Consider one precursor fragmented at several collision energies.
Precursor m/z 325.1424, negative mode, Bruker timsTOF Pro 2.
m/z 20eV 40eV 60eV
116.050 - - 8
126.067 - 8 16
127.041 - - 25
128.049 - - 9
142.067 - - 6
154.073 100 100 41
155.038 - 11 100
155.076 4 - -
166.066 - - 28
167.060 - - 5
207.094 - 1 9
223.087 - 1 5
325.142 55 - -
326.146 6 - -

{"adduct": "[M-H]-", "fragments": "154.073 C5H8N5O-, 127.041 C9H5N-, 126.067 C5H8N3O-", "formula": "C16H18N6O2", "smiles": "Cn1cc(CC(=O)N2CCOC(c3nnn[nH]3)C2)c2ccccc21"}
